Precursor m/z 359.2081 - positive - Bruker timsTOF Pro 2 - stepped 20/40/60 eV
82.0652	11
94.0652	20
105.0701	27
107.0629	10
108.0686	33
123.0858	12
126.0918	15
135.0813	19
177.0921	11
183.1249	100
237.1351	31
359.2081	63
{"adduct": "[M+H]+", "candidate_formulas": "C19H26N4O3 (+0.9 ppm), C14H29F3N4OS (-1.7 ppm), C16H30ClF3N2O (+2.6 ppm), C18H31ClN2O3 (-4.2 ppm); 45 CHNOPSFCl formulas within 10 ppm", "formula": "C19H26N4O3", "precursor_ion": "C19H27N4O3+", "fragments": "237.1351 C11H17N4O2+, 183.1249 C8H15N4O+, 108.0686 C6H8N2+", "smiles": "C1(c2cn(C)nn2)CN(C(=O)CCOc2cccc(C)c2C)CC1OC"}
